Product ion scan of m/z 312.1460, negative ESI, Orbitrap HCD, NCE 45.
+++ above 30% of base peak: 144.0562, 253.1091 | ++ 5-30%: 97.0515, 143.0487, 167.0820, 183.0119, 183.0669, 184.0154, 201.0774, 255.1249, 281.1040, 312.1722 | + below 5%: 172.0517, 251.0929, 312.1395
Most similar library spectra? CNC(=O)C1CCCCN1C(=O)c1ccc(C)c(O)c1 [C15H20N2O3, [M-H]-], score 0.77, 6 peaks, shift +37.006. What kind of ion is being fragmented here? [M-H]-. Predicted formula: C16H19N5O2. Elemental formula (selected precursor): C16H18N5O2-. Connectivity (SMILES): n1cnc(-c2cccc(C(=O)N3CCCCC3C(=O)NC)c2)[nH]1.
